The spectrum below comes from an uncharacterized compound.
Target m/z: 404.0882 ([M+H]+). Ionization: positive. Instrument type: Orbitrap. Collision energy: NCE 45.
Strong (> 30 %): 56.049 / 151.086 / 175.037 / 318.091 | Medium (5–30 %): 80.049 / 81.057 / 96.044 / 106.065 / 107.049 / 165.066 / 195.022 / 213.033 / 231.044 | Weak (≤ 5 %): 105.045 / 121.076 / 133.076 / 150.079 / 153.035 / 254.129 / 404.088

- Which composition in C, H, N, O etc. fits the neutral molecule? C16H16F3N3O4S
- Write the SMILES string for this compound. O=C1NCCCn2cc(S(=O)(=O)NCc3ccc(OC(F)(F)F)cc3)cc21
- Name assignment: 1-OXO-N-{[4-(TRIFLUOROMETHOXY)PHENYL]METHYL}-1H,2H,3H,4H,5H-PYRROLO[1,2-A][1,4]DIAZEPINE-8-SULFONAMIDE
